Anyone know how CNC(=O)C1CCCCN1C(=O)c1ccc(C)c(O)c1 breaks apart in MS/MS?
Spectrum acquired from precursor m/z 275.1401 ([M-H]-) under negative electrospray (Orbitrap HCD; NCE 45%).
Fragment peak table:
107.0495;100
132.0445;52
164.0708;47
167.0814;51
216.1026;43
218.1168;45
244.0969;88
